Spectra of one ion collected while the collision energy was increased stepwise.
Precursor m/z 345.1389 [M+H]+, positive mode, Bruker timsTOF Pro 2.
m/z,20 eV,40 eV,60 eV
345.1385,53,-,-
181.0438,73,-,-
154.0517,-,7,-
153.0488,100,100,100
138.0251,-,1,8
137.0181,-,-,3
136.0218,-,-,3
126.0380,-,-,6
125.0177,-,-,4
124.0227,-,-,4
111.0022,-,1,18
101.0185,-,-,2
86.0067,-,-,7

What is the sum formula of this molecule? C17H20N4O2S. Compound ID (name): N-(4-methyl-3,4-dihydro-2H-1,4-benzoxazin-6-yl)-1-(1,3-thiazol-2-yl)pyrrolidine-2-carboxamide. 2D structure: CN1CCOc2ccc(NC(=O)C3CCCN3c3nccs3)cc21.
